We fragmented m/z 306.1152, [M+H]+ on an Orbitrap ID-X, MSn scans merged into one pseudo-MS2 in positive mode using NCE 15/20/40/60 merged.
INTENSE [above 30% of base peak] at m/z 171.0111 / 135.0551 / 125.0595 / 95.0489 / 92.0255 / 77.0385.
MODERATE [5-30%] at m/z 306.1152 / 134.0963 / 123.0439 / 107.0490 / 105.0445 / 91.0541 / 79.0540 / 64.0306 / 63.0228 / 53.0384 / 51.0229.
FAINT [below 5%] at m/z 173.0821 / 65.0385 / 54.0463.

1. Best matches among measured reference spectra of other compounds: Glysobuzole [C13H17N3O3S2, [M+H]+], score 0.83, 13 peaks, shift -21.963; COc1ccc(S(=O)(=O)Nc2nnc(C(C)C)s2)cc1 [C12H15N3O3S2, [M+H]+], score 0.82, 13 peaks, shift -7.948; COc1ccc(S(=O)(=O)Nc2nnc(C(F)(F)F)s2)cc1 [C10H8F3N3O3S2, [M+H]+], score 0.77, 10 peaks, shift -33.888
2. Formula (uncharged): C16H19NO3S
3. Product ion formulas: 171.0111 C7H7O3S+, 95.0489 C6H7O+, 92.0255 C6H4O+, 77.0385 C6H5+, 64.0306 C5H4+
4. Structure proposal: COc1ccc(S(=O)(=O)NCCCc2ccccc2)cc1
